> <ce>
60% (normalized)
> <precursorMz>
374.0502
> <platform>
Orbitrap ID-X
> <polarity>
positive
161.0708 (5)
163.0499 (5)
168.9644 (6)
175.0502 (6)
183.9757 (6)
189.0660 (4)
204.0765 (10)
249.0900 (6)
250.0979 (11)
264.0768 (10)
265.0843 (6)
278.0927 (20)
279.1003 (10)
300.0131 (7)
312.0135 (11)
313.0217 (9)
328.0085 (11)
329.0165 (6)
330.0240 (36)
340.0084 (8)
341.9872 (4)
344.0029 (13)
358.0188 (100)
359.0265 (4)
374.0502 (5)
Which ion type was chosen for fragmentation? [M+H]+
Suggest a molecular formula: C17H16BrN3O2
Molecule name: EBE-A22
Compound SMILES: COc1cc2ncnc(N(C)c3cccc(Br)c3)c2cc1OC
